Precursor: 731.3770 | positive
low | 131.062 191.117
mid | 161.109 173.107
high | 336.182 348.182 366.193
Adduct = [2M+H]+
Formula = C20H23N5O2
Fragments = 366.193 C20H24N5O2+; 348.182 C20H22N5O+; 336.182 C19H22N5O+; 191.117 C11H15N2O+; 173.107 C11H13N2+; 161.109 C10H13N2+
Smiles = c12cc(CC(=O)N3CCc4c(ncn4C)C34CCOCC4)ccc1cn[nH]2
Instrument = Bruker timsTOF Pro 2
Collision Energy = 60 eV
Ccs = 261.8
